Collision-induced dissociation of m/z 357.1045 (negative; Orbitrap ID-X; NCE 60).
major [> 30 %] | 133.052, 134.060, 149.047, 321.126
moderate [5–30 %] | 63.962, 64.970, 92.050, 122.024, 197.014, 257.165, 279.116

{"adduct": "[M+Cl]-", "formula": "C16H22N2O3S", "fragments": "321.126 C16H21N2O3S-", "smiles": "O=S(=O)(NCC1CC2CCC1C2)c1ccc(NC(C)=O)cc1", "name": "N-(4-{[(bicyclo[2.2.1]hept-2-ylmethyl)amino]sulfonyl}phenyl)acetamide"}
